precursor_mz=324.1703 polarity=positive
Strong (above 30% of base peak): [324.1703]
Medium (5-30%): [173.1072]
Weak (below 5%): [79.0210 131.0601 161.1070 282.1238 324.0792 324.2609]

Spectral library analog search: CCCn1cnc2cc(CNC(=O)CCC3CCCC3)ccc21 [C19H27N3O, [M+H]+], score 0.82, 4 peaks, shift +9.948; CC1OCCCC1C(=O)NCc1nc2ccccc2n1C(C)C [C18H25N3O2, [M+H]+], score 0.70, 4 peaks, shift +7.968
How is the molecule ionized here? [M+H]+
Possible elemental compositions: C11H22F5N3O2 (-0.6 ppm), C16H25ClF3N (+0.8 ppm), C19H21N3O2 (-1.1 ppm), C14H21F4N3O (+2.9 ppm), C12H21N9S (-3.2 ppm); 14 CHNOPSFCl formulas within 5 ppm
Empirical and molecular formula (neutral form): C19H21N3O2
MS2 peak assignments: 282.1238 C16H16N3O2+, 173.1072 C11H13N2+, 131.0601 C8H7N2+
Q: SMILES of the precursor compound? COc1ccccc1C(=O)NCc1ccc2c(c1)ncn2C(C)C
Compound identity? 2-METHOXY-N-{[1-(PROPAN-2-YL)-1H-1,3-BENZODIAZOL-5-YL]METHYL}BENZAMIDE
MS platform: Orbitrap ID-X
Which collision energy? NCE 20
